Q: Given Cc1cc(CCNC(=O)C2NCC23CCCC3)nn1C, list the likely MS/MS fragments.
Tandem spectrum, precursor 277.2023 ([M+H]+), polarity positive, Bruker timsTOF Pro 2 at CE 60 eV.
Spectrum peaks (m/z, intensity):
ABUNDANT (>30%): [123.0927 79.0558]
LESS ABUNDANT (5-30%): [110.0972 109.0661 94.0661 91.0551 82.0664 81.0710 77.0401]
LOW ABUNDANCE (<5%): [108.0689 95.0616]
CCS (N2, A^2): 166.0
